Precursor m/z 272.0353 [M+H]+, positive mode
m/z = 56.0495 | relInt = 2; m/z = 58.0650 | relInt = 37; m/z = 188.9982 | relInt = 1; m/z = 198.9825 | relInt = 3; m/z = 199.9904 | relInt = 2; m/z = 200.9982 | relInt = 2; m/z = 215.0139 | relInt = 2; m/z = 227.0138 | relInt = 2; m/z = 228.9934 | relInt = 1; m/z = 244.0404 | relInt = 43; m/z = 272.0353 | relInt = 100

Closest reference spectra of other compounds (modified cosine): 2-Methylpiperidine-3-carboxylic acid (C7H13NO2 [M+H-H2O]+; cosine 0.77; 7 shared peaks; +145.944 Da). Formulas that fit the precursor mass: C8H14ClNO5S (-0.4 ppm), C11H11Cl2N3O (+0.4 ppm), C15H7F2NS (+4.8 ppm); 19 CHNOPSFCl formulas within 5 ppm. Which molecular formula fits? C11H11Cl2N3O. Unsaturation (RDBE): 7. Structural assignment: O=C1Nc2cc(Cl)c(Cl)cc2N2CCNCC12. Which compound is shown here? (Rac)-WAY-161503. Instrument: Orbitrap ID-X. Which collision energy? 20% (normalized).
